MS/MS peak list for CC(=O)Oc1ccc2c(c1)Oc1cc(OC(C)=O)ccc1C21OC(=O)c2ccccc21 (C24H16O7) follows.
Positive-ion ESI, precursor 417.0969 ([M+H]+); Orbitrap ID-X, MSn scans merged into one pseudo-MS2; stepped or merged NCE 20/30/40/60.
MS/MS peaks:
**BIG PEAKS, >30%** 333.076
**MID-SIZE PEAKS, 5-30%** 375.086
**SMALL PEAKS, <5%** 287.070 289.086 417.097
